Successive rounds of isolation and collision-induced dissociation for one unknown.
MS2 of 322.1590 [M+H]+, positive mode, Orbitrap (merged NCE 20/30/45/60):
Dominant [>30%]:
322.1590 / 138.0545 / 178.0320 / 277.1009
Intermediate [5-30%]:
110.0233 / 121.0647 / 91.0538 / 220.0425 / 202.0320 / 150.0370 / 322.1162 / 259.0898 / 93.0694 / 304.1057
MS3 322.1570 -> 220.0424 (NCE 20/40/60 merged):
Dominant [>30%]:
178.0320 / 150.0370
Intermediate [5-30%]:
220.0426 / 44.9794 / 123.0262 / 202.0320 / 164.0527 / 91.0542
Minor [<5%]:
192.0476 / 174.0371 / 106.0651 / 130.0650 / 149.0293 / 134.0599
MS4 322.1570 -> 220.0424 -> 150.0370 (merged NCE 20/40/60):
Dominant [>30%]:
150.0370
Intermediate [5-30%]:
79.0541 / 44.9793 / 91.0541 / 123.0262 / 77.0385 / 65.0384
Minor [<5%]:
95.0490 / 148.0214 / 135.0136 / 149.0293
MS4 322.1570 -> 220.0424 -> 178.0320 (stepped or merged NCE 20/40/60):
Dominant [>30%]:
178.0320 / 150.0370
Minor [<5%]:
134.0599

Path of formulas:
C16H24N3O2S+ -(C5H14N2)-> C11H10NO2S+ -(C3H2O2)-> C8H8NS+
C16H24N3O2S+ -(C5H14N2)-> C11H10NO2S+ -(C2H2O)-> C9H8NOS+
- What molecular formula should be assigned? C16H23N3O2S
- What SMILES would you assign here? Cc1ccc2c(c1)NC(=O)C(CC(=O)NCCCN(C)C)S2
